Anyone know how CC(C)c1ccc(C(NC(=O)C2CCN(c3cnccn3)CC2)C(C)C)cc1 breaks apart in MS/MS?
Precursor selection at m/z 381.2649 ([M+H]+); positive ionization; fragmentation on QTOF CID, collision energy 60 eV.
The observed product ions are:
ABUNDANT [above 30% of base peak]: 133.1019	91.0554	105.0708
LESS ABUNDANT [5-30%]: 122.0720	162.1032	108.0574	147.1178	163.1105
Collision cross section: 190.1
